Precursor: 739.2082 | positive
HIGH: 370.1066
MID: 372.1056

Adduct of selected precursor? [2M+H]+
Determine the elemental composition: C18H16ClN5O2
Top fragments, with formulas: 370.1066 C18H17ClN5O2+
Instrument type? Bruker timsTOF Pro 2
Which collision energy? 20 eV
CCS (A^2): 241.0
